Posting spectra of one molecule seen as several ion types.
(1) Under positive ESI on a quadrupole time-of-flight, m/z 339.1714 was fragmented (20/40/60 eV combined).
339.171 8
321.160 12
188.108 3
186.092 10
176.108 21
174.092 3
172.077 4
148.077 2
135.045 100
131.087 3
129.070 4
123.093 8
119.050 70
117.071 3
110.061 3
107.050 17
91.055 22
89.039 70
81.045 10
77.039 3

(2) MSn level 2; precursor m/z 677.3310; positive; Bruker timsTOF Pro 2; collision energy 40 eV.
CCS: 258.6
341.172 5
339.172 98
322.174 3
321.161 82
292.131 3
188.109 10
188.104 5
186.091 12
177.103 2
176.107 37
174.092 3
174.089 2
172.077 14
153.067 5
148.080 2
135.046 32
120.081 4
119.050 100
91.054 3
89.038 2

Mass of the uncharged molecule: 338.1641 from 339.1714 as [M+H]+; 338.1619 from 677.3310 as [2M+H]+.
{"formula": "C20H22N2O3", "fragments": "from the [2M+H]+ precursor, 339.172 C20H23N2O3+, 321.161 C20H21N2O2+, 176.107 C11H14NO+, 135.046 C8H7O2+, 119.050 C8H7O+", "smiles": "CN1C(=O)CC(CNC(=O)c2cccc(CO)c2)C1c1ccccc1"}
